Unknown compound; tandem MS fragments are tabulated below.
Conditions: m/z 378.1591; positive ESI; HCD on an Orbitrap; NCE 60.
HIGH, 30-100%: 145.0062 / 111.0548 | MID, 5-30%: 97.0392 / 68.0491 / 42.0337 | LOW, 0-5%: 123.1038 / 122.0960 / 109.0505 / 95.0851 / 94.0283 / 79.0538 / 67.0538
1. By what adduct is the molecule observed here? [M+H]+
2. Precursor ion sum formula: C17H24N5O3S+
3. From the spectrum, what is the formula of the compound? C17H23N5O3S
4. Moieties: sulfonamide, pyrrolidine, pyrazole, pyrimidine
5. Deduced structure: Cc1ccnc(OCC23CCCC2CN(S(=O)(=O)c2cnn(C)c2)C3)n1
